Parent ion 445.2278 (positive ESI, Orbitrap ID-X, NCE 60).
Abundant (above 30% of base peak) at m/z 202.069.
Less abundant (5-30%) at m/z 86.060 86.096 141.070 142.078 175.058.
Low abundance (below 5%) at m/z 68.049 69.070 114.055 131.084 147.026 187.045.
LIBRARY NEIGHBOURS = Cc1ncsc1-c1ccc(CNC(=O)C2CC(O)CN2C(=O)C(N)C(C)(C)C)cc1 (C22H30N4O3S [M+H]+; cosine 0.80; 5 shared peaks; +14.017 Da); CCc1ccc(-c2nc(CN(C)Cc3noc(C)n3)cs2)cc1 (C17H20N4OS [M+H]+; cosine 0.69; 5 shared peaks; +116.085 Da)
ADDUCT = [M+H]+
NEUTRAL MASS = 444.2195
FORMULA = C23H32N4O3S
RDBE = 10
SMILES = Cc1ncsc1-c1ccc(C(C)NC(=O)C2CC(O)CN2C(=O)C(N)C(C)(C)C)cc1
NAME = E3 ligase Ligand 1A
